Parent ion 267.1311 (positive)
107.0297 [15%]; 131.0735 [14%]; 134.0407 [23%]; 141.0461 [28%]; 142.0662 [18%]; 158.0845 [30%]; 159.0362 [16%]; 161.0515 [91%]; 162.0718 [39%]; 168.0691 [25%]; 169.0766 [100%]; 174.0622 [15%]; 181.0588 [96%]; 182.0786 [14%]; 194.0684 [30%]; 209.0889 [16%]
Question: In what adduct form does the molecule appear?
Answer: [M+H]+
Question: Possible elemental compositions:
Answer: C11H17F3N2O2 (-1.5 ppm), C14H16F2N2O (+2.8 ppm), C8H19ClN6O2 (-7.4 ppm), C9H19FN4O2S (+9.6 ppm), C11H20F2N2OS (-9.8 ppm); 18 CHNOPSFCl formulas within 10 ppm
Question: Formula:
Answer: C14H16F2N2O
Question: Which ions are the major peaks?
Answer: 209.0889 C11H11F2N2+; 182.0786 C10H10F2N+; 181.0588 C9H7F2N2+; 169.0766 C11H9N2+; 162.0718 C10H9FN+; 161.0515 C9H6FN2+; 107.0297 C7H4F+
Question: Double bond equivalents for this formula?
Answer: 7
Question: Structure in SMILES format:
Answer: CC1CN(c2cccc(C(F)F)c2C#N)CCCO1
Question: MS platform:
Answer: Bruker timsTOF Pro 2
Question: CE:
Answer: 40 eV
Question: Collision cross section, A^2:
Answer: 156.6
